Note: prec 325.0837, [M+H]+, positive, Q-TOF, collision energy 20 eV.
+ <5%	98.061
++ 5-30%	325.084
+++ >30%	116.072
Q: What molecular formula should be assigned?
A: C12H15F3N2O3S
Q: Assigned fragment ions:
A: 116.072 C5H10NO2+
Q: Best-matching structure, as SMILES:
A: CC(O)C(=O)NCCN=S(=O)(c1ccccc1)C(F)(F)F
